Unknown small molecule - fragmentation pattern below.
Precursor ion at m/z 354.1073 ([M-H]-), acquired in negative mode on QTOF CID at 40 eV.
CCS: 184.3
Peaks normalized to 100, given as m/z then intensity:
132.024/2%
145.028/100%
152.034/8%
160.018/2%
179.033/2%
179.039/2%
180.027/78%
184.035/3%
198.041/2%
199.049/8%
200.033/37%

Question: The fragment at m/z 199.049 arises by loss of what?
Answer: C7H9NO3
Question: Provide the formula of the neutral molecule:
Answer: C16H16F3N3O3
Question: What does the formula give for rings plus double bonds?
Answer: 9
Question: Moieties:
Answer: amide; phenol; benzene ring; pyrazole; trifluoromethyl
Question: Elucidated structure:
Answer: Oc1cn(-c2ccccc2C(F)(F)F)nc1C(=O)NCC1CCOC1
